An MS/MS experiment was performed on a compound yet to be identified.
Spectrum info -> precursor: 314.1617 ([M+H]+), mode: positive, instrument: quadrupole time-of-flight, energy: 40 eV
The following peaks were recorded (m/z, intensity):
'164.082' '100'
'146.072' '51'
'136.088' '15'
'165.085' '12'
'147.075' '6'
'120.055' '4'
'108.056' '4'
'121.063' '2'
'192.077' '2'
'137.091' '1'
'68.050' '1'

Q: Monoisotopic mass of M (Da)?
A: 313.1539
Q: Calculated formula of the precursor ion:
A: C16H20N5O2+
Q: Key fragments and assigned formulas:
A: 164.082 C8H10N3O+, 146.072 C8H8N3+, 136.088 C7H10N3+, 120.055 C6H6N3+, 108.056 C5H6N3+
Q: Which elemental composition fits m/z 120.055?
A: C6H6N3+
Q: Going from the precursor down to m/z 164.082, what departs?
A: C8H10N2O
Q: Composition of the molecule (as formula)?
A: C16H19N5O2
Q: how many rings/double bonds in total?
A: 10
Q: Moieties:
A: amide; alcohol; aniline nitrogen; pyridine; pyrrolidine; pyrimidine
Q: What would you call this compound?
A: 4-hydroxy-N-[(5-methylpyridin-2-yl)methyl]-1-(pyrimidin-4-yl)pyrrolidine-2-carboxamide
Q: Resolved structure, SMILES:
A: Cc1ccc(CNC(=O)C2CC(O)CN2c2ccncn2)nc1
